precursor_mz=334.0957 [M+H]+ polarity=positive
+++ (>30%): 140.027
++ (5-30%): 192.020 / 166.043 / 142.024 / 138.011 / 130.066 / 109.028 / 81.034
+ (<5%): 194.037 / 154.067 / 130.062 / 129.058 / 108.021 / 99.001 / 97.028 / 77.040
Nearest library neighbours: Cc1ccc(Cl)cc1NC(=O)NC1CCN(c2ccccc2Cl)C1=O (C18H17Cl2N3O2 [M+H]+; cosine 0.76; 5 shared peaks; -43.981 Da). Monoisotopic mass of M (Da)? 333.0880. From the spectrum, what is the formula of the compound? C16H16ClN3O3. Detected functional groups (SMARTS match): amide, lactam, primary amine, benzene ring, furan, aryl chloride. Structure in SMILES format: NCc1ccc(C(=O)NC2CCN(c3ccccc3Cl)C2=O)o1. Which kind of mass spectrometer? Bruker timsTOF Pro 2. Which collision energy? 60 eV. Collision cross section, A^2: 241.0.
